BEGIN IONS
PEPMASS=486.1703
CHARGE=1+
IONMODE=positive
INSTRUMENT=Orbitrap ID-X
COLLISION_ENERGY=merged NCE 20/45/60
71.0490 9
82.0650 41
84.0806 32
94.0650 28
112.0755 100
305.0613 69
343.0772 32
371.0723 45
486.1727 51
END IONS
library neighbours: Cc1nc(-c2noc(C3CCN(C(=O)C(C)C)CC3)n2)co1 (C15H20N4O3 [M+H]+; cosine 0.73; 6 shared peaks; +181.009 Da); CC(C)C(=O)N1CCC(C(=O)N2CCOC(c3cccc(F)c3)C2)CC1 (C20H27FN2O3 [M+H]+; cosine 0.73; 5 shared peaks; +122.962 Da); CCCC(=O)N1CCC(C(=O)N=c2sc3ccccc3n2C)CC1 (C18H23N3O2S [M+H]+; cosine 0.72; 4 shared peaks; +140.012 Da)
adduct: [M+H]+
formula: C24H25ClFN5O3
rdbe: 14
name: Afatinib
smiles: CN(C)CC=CC(=O)Nc1cc2c(Nc3ccc(F)c(Cl)c3)ncnc2cc1OC1CCOC1
